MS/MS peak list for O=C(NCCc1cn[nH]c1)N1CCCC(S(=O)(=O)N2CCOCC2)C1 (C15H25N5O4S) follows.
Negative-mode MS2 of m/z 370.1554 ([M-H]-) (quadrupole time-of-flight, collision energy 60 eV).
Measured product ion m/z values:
63.962 [45] O2S-
64.971 [55] HO2S-
79.041 [2]
80.038 [7] C4H4N2-
86.061 [10] C4H8NO-
93.047 [21] C5H5N2-
99.997 [3]
110.074 [28]
118.008 [19]
135.009 [2]
136.052 [12] C6H6N3O-
150.023 [100] C4H8NO3S-
160.042 [4]
164.039 [4] C5H10NO3S-
189.070 [5] C7H13N2O2S-
204.070 [4] C8H14NO3S-
CCS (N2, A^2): 177.9
